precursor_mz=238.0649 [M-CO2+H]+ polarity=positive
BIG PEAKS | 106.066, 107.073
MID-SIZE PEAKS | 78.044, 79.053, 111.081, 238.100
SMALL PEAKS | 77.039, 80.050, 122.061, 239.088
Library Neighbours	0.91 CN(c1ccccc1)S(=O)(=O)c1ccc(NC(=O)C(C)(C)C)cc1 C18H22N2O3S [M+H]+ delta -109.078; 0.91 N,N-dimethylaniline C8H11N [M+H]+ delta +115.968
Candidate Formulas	C11H11N3O4S (+1.5 ppm), C14H8ClN5 (+2.2 ppm), C14H7F4NO (+3.8 ppm), C8H9F2N3O6 (+5.4 ppm), C11H11F4NOS (-8.2 ppm); 45 CHNOPSFCl formulas within 10 ppm
Formula	C11H11N3O4S
Fragments	107.073 C7H9N+; 106.066 C7H8N+; 79.053 C6H7+; 77.039 C6H5+
Diagnostic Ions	77.039 = phenyl
Groups	carboxylic acid, aniline nitrogen, sulfonamide, benzene ring, pyrazole
Smiles	Cc1cc(NS(=O)(=O)c2cn[nH]c2)ccc1C(=O)O
Name	2-methyl-4-(1H-pyrazole-4-sulfonamido)benzoic acid
Instrument	Bruker timsTOF Pro 2
Collision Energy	20/40/60 eV combined
